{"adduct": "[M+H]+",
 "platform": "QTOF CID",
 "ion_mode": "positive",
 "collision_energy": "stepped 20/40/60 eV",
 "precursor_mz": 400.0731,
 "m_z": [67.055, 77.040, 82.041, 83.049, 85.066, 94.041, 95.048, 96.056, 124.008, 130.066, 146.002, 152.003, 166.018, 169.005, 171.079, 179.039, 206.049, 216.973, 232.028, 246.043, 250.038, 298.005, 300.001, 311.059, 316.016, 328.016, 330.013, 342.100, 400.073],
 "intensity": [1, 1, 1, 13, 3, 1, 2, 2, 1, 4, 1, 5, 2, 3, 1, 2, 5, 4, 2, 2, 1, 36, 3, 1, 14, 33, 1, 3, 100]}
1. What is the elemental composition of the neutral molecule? C16H18ClN3O5S
2. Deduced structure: Cc1c(Cl)cc(S(=O)(=O)Nc2ccn(C3CCOCC3)n2)cc1C(=O)O
